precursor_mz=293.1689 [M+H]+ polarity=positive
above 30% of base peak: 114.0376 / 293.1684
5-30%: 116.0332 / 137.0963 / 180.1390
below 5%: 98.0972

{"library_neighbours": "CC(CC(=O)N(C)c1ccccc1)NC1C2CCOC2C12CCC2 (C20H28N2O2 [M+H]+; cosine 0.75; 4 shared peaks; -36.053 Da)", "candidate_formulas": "C13H25FN2O2S (-1.6 ppm), C16H24N2OS (+2.4 ppm), C15H29ClOS (-3.9 ppm), C9H21FN8S (+7.6 ppm), C8H21ClN10 (-7.9 ppm); 19 CHNOPSFCl formulas within 10 ppm", "formula": "C16H24N2OS", "rdbe": "6", "smiles": "Cc1nc(C)c(C(C)NC2C3CCOC3C23CCC3)s1", "instrument": "Bruker timsTOF Pro 2", "collision_energy": "20 eV", "ccs": "172.5"}
